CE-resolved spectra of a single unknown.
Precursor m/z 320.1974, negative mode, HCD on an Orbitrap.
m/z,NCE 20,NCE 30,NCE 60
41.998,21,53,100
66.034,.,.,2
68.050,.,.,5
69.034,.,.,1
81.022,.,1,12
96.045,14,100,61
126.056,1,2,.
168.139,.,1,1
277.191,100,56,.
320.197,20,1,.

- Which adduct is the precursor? [M-H]-
- Top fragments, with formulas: 96.045 C5H6NO-, 41.998 CNO-
- Empirical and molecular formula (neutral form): C17H27N3O3
- What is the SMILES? CCn1cc(CNC(=O)CCCC2CCCCC2)c(=O)[nH]c1=O
